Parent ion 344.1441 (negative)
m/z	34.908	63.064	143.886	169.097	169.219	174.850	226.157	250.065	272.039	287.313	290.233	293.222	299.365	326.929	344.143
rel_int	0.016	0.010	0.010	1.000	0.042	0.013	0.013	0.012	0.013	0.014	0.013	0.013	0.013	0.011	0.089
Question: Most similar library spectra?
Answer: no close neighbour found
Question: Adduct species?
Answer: [M-H]-
Question: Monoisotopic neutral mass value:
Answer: 345.1511
Question: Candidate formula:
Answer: C18H23N3O2S
Question: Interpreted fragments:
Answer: 169.097 C8H13N2O2-
Question: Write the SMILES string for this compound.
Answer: CNC(=O)C(CC(C)C)NC(=O)c1sc(-c2ccccc2)nc1C
Question: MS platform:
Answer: Bruker timsTOF Pro 2
Question: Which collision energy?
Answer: stepped 20/40/60 eV
Question: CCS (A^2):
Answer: 199.8
